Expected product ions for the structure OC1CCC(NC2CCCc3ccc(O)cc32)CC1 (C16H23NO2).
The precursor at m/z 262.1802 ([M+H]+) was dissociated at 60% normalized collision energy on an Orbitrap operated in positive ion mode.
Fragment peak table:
- m/z 55.0177 intensité 2
- m/z 79.0540 intensité 5
- m/z 81.0696 intensité 14
- m/z 91.0539 intensité 49
- m/z 107.0489 intensité 54
- m/z 117.0696 intensité 6
- m/z 119.0853 intensité 39
- m/z 128.0618 intensité 3
- m/z 129.0696 intensité 4
- m/z 132.0567 intensité 27
- m/z 145.0646 intensité 5
- m/z 147.0802 intensité 100
